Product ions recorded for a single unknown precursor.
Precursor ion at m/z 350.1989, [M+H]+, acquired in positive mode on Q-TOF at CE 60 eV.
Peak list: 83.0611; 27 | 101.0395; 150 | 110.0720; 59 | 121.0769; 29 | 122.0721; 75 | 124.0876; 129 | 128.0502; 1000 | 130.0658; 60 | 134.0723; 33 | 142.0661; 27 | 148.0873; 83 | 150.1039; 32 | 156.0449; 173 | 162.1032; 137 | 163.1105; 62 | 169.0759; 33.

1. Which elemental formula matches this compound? C20H23N5O
2. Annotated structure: Cc1cc(N2CCCC(NC(=O)c3cnc4ccccc4c3)C2)n(C)n1
3. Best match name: N-[1-(1,3-dimethyl-1H-pyrazol-5-yl)piperidin-3-yl]quinoline-3-carboxamide
